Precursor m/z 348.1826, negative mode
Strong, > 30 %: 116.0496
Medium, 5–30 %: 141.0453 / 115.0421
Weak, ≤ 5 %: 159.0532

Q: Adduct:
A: [M-H]-
Q: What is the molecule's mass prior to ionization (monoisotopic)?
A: 349.1903
Q: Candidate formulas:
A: C12H27N7O3S (+0.8 ppm), C20H23N5O (-1.1 ppm), C14H28ClN5O3 (+5.2 ppm), C17H26F3NO3 (+9.7 ppm); 29 CHNOPSFCl formulas within 10 ppm
Q: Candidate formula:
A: C20H23N5O
Q: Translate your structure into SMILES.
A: C1(NC(=O)c2ccc3[nH]ccc3c2)CCN(c2cc(C)nc(C)n2)CC1
Q: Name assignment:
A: N-[1-(2,6-dimethylpyrimidin-4-yl)piperidin-4-yl]-1H-indole-5-carboxamide
Q: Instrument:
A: Bruker timsTOF Pro 2
Q: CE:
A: 60 eV
Q: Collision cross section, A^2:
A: 203.9
